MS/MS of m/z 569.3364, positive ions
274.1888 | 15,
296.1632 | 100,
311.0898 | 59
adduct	[2M+Na]+
neutral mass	273.1729
formula	C17H23NO2
precursor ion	C34H46N2NaO4+
fragments	296.1632 C17H23NNaO2+
instrument	Bruker timsTOF Pro 2
collision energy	stepped 20/40 eV
ccs	233.6
